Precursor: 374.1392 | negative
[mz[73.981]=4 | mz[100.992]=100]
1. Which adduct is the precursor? [M-H]-
2. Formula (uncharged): C18H22ClN5O2
3. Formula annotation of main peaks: 100.992 C3H2ClN2-
4. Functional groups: amide; alcohol; pyrazole; aryl chloride
5. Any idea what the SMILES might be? C(=O)(NC1CC(Cn2cc(Cl)cn2)CC1O)c1cnc2c(n1)CCCC2
6. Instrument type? Bruker timsTOF Pro 2
7. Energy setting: 60 eV
8. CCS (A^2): 201.8
